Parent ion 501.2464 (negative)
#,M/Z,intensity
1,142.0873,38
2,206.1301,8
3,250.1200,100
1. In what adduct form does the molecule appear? [2M-H]-
2. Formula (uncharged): C12H17N3O3
3. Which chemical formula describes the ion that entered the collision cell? C24H33N6O6-
4. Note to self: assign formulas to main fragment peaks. 250.1200 C12H16N3O3-; 206.1301 C11H16N3O-; 142.0873 C7H12NO2-
5. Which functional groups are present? carboxylic acid, amide, piperidine, pyrazole
6. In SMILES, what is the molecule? c1(C)[nH]ncc1C(=O)N1CCC(C(=O)O)CC1C
7. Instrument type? Bruker timsTOF Pro 2
8. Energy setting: 40 eV
9. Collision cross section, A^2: 223.6
